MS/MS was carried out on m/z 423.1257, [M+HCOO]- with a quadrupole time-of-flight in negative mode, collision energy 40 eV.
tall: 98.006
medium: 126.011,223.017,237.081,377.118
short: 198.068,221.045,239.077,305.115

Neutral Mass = 378.1281
Neutral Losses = CH2O2 (formic acid from the adduct) to 377.118
Formula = C18H23ClN4OS
Rdbe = 9
Smiles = Cc1cnc(C(C)(C)NC(=O)NC2CCN(c3cccc(Cl)c3)C2)s1
